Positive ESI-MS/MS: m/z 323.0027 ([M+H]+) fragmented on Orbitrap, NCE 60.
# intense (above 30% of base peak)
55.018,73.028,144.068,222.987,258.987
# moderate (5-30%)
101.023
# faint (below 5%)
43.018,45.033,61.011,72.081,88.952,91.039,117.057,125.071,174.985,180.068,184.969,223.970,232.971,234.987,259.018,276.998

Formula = C13H11BrN2O3
Smiles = C(CC(=O)Nc1ccc(Br)c2cccnc12)C(=O)O
